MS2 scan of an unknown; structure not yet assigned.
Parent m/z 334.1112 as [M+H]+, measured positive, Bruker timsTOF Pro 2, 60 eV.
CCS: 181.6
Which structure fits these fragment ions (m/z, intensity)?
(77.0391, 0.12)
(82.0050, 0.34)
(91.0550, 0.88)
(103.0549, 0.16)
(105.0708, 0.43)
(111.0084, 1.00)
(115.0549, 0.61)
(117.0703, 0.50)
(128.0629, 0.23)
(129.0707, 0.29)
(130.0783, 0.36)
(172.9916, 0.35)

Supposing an [M+H]+ ion, M works out to 334.1112 - 1.0073 = 333.1039 Da.
Mass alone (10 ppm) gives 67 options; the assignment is C17H19NO4S, error +1.3 ppm, RDBE 9.
Fragment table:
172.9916 C6H5O4S+, loss of C11H15N
130.0783 C10H10+, loss of C7H10NO4S
129.0707 C10H9+, loss of C7H11NO4S
128.0629 C10H8+, loss of C7H12NO4S
117.0703 C9H9+, loss of C8H11NO4S
115.0549 C9H7+, loss of C8H13NO4S
105.0708 C8H9+, loss of C9H11NO4S
103.0549 C8H7+, loss of C9H13NO4S
91.0550 C7H7+, loss of C10H13NO4S; benzyl/tropylium
Formula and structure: C17H19NO4S; O=S(C)(=O)c1ccc(C(=O)N2CCC(c3ccccc3)C2C)o1
